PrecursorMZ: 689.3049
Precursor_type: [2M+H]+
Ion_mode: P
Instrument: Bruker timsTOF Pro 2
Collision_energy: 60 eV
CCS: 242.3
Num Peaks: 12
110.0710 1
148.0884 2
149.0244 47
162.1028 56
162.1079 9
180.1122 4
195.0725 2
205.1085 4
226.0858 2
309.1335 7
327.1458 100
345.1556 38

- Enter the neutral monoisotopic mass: 344.1485
- Which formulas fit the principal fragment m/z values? 327.1458 C17H19N4O3+; 162.1028 C9H12N3+; 149.0244 C8H5O3+
- Elemental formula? C17H20N4O4
- Notes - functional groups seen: amide; alcohol; benzene ring
- Please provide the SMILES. Cn1cnnc1C1CC(O)C(CNC(=O)c2cccc3c2OCO3)C1
